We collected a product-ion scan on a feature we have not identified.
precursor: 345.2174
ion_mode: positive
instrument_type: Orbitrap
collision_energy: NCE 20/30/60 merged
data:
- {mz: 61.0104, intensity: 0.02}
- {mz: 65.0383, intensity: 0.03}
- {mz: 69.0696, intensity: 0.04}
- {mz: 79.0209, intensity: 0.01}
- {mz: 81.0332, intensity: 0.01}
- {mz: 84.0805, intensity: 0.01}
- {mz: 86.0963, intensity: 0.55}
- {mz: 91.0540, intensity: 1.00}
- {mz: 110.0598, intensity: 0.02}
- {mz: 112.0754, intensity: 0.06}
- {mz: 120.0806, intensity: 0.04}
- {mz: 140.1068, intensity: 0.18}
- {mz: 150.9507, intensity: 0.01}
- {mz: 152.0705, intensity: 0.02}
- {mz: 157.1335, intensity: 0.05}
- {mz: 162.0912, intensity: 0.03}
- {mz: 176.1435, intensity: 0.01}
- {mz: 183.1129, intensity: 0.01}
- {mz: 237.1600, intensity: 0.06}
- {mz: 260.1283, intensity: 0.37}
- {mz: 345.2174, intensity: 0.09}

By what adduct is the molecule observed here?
[M+H]+
Write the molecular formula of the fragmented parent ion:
C20H29N2O3+
What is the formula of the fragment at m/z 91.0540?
C7H7+
Which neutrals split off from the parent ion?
C5H11N (piperidine) to 260.1283
Elemental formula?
C20H28N2O3
Translate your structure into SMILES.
O=C(NCCC(=O)N1CCCCC1)C1CC(OCc2ccccc2)C1
